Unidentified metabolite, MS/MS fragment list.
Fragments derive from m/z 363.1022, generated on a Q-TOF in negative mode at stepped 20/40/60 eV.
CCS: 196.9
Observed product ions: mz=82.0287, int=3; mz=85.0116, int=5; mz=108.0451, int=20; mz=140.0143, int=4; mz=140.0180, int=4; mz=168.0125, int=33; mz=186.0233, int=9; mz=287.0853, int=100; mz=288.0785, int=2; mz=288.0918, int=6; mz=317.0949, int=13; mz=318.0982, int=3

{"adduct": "[M+HCOO]-", "neutral_mass": "318.1038", "precursor_ion": "C17H19N2O5S-", "fragments": "317.0949 C16H17N2O3S-, 287.0853 C15H15N2O2S-, 168.0125 C7H6NO2S-, 140.0180 C6H6NOS-, 82.0287 C4H4NO-", "neutral_losses": "CH2O2 (formic acid from the adduct) to 317.0949", "formula": "C16H18N2O3S", "rdbe": "9", "groups": "amide, alcohol, benzene ring, thiazole", "name": "3-{2-[3-(hydroxymethyl)-2,3-dihydro-1H-indol-1-yl]-2-oxoethyl}-4,5-dimethyl-2,3-dihydro-1,3-thiazol-2-one", "smiles": "O=c1sc(C)c(C)n1CC(=O)N1CC(CO)c2ccccc21"}
